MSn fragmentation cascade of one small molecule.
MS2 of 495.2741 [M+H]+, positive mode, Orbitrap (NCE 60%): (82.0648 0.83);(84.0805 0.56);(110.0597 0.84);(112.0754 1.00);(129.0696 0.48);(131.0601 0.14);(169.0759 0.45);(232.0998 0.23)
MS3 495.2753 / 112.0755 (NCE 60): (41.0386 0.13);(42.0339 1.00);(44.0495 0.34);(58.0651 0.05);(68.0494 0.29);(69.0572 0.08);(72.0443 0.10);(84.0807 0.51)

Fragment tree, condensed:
C31H35N4O2+, minus C25H25N3O gives C6H10NO+
Elemental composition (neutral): C31H34N4O2
Elucidated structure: CCC(=C(c1ccc(OCCNCC=CC(=O)N(C)C)cc1)c1ccc2[nH]ncc2c1)c1ccccc1
